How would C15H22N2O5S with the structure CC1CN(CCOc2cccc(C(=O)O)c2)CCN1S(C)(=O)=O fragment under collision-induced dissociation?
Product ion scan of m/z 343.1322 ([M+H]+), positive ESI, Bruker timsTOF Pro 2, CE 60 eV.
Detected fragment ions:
above 30% of base peak: 70.066 [C4H8N+] 91.055 [C7H7+] 98.084 [C5H10N2+] 113.108 [C6H13N2+] 208.097 [C11H14NO3+]
5-30%: 72.082 [C4H10N+] 77.039 [C6H5+] 82.066 [C5H8N+] 83.061 84.081 [C5H10N+] 93.071 [C7H9+] 97.076 [C5H9N2+] 103.055 [C8H7+] 111.092 [C6H11N2+] 112.100 [C6H12N2+] 119.049 [C8H7O+] 121.029 [C7H5O2+] 121.065 [C8H9O+] 147.044 [C9H7O2+]
below 5%: 85.077
Ion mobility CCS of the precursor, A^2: 181.6
